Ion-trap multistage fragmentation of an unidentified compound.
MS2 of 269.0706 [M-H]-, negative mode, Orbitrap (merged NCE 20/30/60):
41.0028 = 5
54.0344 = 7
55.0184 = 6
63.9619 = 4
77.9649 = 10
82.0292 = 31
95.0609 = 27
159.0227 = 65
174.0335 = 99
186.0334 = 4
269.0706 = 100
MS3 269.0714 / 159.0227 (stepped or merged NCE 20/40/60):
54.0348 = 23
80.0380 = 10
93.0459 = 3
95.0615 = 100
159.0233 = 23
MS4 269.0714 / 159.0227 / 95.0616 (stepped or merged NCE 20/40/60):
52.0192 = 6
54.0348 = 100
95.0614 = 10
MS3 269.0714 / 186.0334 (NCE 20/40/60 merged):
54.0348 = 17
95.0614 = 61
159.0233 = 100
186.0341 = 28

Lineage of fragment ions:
C10H13N4O3S-, minus C5H6N2O gives C5H7N2O2S-, minus O2S gives C5H7N2-
C10H13N4O3S-, minus C4H5NO gives C6H8N3O2S-
{"formula": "C10H14N4O3S", "name": "1,3-dimethyl-N-[(4-methyl-1,3-oxazol-5-yl)methyl]-1H-pyrazole-4-sulfonamide", "smiles": "Cc1nn(C)cc1S(=O)(=O)NCc1ocnc1C"}
